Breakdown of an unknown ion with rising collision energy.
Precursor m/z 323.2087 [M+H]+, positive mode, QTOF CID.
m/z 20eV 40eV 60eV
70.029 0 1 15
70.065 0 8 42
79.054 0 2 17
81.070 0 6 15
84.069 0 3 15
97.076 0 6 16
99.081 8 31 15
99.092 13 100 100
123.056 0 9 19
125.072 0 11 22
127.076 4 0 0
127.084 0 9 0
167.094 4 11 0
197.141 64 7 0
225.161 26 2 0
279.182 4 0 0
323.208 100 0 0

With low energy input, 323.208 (C16H27N4O3+) is the prominent product ion; with high energy input, 99.092 (C5H11N2+) is.
{"fragments": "225.161 C12H21N2O2+; 197.141 C9H17N4O+; 167.094 C7H11N4O+; 125.072 C6H9N2O+; 123.056 C6H7N2O+; 99.092 C5H11N2+; 99.081 C6H11O+; 97.076 C5H9N2+", "formula": "C16H26N4O3", "name": "1-[(5-ethyl-1,2,4-oxadiazol-3-yl)methyl]-4-(2-methyloxane-3-carbonyl)piperazine", "smiles": "CCc1nc(CN2CCN(C(=O)C3CCCOC3C)CC2)no1"}
